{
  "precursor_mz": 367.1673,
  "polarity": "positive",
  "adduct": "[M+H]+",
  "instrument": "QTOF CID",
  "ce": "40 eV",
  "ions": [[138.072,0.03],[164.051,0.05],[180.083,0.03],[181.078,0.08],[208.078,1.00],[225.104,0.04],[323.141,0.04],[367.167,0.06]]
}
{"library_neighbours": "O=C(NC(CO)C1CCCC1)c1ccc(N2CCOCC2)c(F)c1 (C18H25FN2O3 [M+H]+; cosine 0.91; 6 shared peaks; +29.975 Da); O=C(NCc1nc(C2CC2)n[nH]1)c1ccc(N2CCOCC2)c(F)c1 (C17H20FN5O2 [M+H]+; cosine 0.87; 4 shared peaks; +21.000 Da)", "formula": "C18H23FN2O5", "fragments": "323.141 C16H20FN2O4+, 225.104 C11H14FN2O2+, 208.078 C11H11FNO2+, 181.078 C9H10FN2O+, 164.051 C9H7FNO+", "rdbe": "8", "smiles": "O=C(O)CC1(NC(=O)c2ccc(N3CCOCC3)c(F)c2)CCOCC1", "name": "2-{4-[3-fluoro-4-(morpholin-4-yl)benzamido]oxan-4-yl}acetic acid"}
